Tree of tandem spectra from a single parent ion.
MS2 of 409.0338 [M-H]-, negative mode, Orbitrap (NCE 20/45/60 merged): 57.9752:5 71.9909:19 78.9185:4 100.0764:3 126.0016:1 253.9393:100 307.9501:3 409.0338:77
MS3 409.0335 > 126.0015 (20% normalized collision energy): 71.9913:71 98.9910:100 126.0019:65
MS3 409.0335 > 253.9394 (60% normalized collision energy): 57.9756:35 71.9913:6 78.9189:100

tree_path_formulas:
C16H18BrN4O2S- -(C11H14BrN3O)-> C5H4NOS-
C16H18BrN4O2S- -(C8H13NO2)-> C8H5BrN3S-
1. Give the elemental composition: C16H19BrN4O2S
2. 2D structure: N(CCC(=O)Nc1nc(-c2ccc(Br)cn2)cs1)C(=O)C(C)(C)C
